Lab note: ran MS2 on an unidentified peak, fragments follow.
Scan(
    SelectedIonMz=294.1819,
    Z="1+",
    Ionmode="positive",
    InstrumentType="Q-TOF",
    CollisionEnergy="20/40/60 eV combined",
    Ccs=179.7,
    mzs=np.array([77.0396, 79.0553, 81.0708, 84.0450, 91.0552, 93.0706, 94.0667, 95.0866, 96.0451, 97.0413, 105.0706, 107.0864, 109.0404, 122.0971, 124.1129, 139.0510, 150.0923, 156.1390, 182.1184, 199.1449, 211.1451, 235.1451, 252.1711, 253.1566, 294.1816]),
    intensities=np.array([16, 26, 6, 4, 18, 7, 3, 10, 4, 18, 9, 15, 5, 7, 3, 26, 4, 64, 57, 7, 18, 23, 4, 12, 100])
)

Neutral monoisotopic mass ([M+H]+): 294.1819 - 1.0073 = 293.1746 Da
Mass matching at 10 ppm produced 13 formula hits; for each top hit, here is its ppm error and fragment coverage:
C15H23N3O3 +2.3 ppm, 87%
C10H24ClN7O +5.2 ppm, 64%
C9H24N7O2P +5.8 ppm, 75%
C8H20FN9O2 +7.6 ppm, 63%
With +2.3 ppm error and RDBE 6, C15H23N3O3 fits the fragments better than the alternatives.
Working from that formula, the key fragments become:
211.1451 C11H19N2O2+, loss of C4H5NO
182.1184 C10H16NO2+, loss of C5H8N2O
156.1390 C9H18NO+, loss of C6H6N2O2
139.0510 C6H7N2O2+, loss of C9H17NO
97.0413 C4H5N2O+, loss of C11H19NO2
91.0552 C7H7+, loss of C8H17N3O3
79.0553 C6H7+, loss of C9H17N3O3
Bond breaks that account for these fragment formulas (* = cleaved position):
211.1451 *CNC(=O)N1CC(COC)(C2CCC2)C1
182.1184 *C(=O)N1CC(COC)(C2CCC2)C1
156.1390 *N1CC(COC)(C2CCC2)C1
139.0510 *C(=O)NCc1cnc(C)o1
It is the C15H23N3O3 compound drawn as COCC1(C2CCC2)CN(C(=O)NCc2cnc(C)o2)C1.
